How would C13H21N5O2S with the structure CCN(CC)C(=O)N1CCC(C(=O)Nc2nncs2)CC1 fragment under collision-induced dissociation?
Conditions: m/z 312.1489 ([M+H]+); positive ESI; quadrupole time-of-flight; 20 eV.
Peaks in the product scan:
72.045 6
74.097 3
100.076 56
112.076 100
195.071 3
211.144 10
239.060 21
312.149 18
CCS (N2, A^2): 167.3
